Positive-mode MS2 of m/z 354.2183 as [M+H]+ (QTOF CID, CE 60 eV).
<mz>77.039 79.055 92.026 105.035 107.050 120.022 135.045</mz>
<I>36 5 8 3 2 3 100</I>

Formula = C21H27N3O2
Groups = amide; methoxy; tertiary amine; benzene ring; piperazine
Smiles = c1cc(NC(=O)c2ccccc2OC)ccc1CN1CCN(CC)CC1
Name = N-{4-[(4-ethylpiperazin-1-yl)methyl]phenyl}-2-methoxybenzamide
